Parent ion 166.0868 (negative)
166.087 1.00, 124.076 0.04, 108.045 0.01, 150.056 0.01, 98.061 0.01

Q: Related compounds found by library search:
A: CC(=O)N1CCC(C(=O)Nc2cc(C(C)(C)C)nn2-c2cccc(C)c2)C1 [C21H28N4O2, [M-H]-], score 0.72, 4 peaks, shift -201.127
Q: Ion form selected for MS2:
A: [M-H]-
Q: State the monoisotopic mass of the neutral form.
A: 167.0946
Q: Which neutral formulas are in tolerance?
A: C4H14ClN5 (+1.8 ppm), C9H13NO2 (-3.3 ppm)
Q: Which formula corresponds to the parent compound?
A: C9H13NO2
Q: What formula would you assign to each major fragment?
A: 124.076 C7H10NO-
Q: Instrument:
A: Orbitrap ID-X
Q: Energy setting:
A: 20% (normalized)
